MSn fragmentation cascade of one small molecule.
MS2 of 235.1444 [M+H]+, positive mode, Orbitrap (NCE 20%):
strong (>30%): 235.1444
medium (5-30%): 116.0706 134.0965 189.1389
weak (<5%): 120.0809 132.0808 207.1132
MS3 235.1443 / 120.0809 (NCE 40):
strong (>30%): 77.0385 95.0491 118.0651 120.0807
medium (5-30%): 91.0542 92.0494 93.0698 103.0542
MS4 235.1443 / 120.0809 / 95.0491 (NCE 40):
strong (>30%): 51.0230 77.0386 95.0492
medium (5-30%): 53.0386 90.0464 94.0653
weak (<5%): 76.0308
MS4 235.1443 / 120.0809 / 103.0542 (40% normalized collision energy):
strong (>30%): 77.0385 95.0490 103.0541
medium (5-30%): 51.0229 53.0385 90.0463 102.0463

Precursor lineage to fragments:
C13H19N2O2+, minus C5H9NO2 gives C8H10N+, minus H3N gives C8H7+
formula	C13H18N2O2
smiles	O=C(O)CN1CCCN(c2ccccc2)CC1
